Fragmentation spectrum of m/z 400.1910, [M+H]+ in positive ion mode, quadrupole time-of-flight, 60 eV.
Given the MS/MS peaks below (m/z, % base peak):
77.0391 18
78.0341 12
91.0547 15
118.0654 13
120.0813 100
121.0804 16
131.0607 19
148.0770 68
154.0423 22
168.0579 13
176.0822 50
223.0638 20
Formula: C21H26ClN5O. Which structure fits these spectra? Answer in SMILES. Cc1c(Cl)cccc1N1CCCN(C(=O)c2ccc(N3CCCC3)nn2)CC1. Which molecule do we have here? 1-(3-chloro-2-methylphenyl)-4-[6-(pyrrolidin-1-yl)pyridazine-3-carbonyl]-1,4-diazepane.
